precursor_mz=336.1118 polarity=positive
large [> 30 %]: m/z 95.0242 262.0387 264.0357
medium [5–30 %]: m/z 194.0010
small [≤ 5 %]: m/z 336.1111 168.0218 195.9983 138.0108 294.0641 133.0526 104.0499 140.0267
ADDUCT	[M+H]+
NEUTRAL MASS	335.1037
FORMULA	C16H18ClN3O3
SMILES	N(C(=O)c1ccnn1C(C)C)c1c(C)cc(Cl)cc1C(=O)OC
NAME	methyl 5-chloro-3-methyl-2-[1-(propan-2-yl)-1H-pyrazole-5-amido]benzoate
INSTRUMENT	Bruker timsTOF Pro 2
COLLISION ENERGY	stepped 20/40/60 eV
CCS	181.0
